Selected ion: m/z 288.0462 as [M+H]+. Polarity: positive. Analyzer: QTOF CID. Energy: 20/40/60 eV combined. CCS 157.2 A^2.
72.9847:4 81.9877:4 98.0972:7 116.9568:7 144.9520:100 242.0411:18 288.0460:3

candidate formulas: C11H6FN7S (-0.1 ppm), C12H14ClNO3S (+2.2 ppm), C8H7F2N7OS (-4.0 ppm), C10H10FN3O4S (+4.6 ppm), C13H6F5NO (+6.9 ppm); 47 CHNOPSFCl formulas within 10 ppm
formula: C12H14ClNO3S
neutral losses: CH2O2 (formic acid (or H2O + CO)) to 242.0411
smiles: CC1CCC(C(=O)O)N(C(=O)c2sccc2Cl)C1
